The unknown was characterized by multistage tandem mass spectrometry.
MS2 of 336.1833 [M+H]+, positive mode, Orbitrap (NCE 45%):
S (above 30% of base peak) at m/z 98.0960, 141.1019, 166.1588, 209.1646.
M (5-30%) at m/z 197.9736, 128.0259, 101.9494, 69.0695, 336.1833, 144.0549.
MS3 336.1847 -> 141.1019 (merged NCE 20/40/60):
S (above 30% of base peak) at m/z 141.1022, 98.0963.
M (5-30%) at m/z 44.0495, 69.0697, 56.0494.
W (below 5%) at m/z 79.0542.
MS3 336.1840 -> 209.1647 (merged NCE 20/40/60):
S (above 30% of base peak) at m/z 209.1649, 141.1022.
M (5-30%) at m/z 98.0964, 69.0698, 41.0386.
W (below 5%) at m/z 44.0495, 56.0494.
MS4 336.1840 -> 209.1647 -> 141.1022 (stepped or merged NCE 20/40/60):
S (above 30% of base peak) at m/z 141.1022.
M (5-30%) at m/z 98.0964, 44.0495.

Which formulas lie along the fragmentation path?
C18H27ClN3O+ -(C11H14ClN)-> C7H13N2O+
C18H27ClN3O+ -(C6H6ClN)-> C12H21N2O+ -(C5H8)-> C7H13N2O+
Formula: C18H26ClN3O
Smiles: O=C(NCC1CCN(C2CCCC2)CC1)Nc1ccccc1Cl
